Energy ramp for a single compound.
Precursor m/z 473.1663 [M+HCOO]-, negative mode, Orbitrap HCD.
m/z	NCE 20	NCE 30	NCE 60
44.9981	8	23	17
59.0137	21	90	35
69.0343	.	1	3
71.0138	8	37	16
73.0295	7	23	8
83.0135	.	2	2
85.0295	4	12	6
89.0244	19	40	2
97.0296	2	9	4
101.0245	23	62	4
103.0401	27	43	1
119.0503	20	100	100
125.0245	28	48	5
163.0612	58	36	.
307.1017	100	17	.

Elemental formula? C20H28O10. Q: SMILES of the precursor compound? C=Cc1ccc(OC2OC(COC3OC(C)C(O)C(O)C3O)C(O)C(O)C2O)cc1. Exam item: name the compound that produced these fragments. beta-D-Glucopyranoside, 4-ethenylphenyl 6-O-(6-deoxy-alpha-L-mannopyranosyl)-.
